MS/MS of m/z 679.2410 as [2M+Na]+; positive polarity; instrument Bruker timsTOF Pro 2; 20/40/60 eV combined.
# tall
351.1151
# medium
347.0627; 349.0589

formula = C15H21FN2O3S
